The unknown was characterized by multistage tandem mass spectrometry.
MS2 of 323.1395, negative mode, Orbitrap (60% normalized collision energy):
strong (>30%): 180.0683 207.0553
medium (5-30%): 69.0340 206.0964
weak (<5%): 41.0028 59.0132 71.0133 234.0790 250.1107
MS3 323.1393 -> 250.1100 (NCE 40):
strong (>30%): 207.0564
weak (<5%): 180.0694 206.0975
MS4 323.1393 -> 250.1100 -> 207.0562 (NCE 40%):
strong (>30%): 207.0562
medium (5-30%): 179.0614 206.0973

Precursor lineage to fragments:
C19H19N2O3- -(C3H5O2)-> C16H14N2O- -(C3H7)-> C13H7N2O-
Adduct: [M-H]-
Formula: C19H20N2O3
Smiles: CCn1c2ccccc2c2cc(NC(=O)CCCC(=O)O)ccc21
Name: 5-[(9-ethyl-9H-carbazol-3-yl)amino]-5-oxopentanoic acid
